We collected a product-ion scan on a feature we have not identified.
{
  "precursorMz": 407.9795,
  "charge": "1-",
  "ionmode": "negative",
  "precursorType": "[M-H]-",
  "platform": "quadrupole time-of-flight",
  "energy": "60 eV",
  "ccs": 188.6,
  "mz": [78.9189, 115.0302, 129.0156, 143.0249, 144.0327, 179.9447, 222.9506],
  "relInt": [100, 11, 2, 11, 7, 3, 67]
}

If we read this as [M-H]-, the neutral should be 407.9795 + 1.0073 = 408.9868 Da.
The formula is C16H10BrF2N3O3 (-1.4 ppm, RDBE 12).
Fragment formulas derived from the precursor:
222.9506 C8H4BrN2O-, loss of C8H5F2NO2
144.0327 C8H4N2O-, loss of C8H5BrF2NO2
143.0249 C8H3N2O-, loss of C8H6BrF2NO2
115.0302 C7H3N2-, loss of C9H6BrF2NO3
78.9189 Br-, loss of C16H9F2N3O3; bromide
Substructures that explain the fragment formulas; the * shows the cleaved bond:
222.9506 *c1noc(-c2cccc(Br)c2)n1
144.0327 *c1cccc(-c2nc(*)no2)c1
143.0249 *c1cccc(-c2nc(*)no2)c1
Assigned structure O=C(NCc1noc(-c2cccc(Br)c2)n1)c1c(O)cc(F)cc1F; molecular formula C16H10BrF2N3O3.
